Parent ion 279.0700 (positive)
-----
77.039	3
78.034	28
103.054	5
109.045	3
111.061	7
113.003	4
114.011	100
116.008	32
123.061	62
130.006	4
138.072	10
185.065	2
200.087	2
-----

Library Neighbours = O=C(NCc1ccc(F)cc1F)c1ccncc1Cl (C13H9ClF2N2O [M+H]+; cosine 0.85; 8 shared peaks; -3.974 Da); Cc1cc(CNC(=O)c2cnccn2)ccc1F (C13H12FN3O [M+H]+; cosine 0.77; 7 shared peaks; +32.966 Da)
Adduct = [M+H]+
Formula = C14H12ClFN2O
Precursor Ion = C14H13ClFN2O+
Fragments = 138.072 C8H9FN+; 123.061 C8H8F+; 114.011 C5H5ClN+; 111.061 C7H8F+; 103.054 C8H7+; 78.034 C5H4N+; 77.039 C6H5+
Smiles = O=C(NCc1ccc(F)c(C)c1)c1ccncc1Cl
Name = 3-chloro-N-[(4-fluoro-3-methylphenyl)methyl]pyridine-4-carboxamide
Instrument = Bruker timsTOF Pro 2
Collision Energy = 40 eV
Ccs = 169.9
